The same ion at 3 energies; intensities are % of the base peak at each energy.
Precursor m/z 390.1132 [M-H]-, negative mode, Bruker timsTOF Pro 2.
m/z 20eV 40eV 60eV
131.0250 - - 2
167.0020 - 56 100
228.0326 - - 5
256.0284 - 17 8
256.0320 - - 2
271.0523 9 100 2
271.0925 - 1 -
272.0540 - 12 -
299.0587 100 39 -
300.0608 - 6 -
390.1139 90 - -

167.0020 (C7H4ClN2O-) becomes the base peak at high energy, while 299.0587 (C14H10ClN5O-) holds that role at low energy.
{"fragments": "299.0587 C14H10ClN5O-, 256.0284 C13H7ClN3O-, 167.0020 C7H4ClN2O-", "formula": "C21H18ClN5O", "smiles": "Cn1nnc2cc(C(=O)Nc3ccc(NCc4ccccc4)c(Cl)c3)ccc21"}
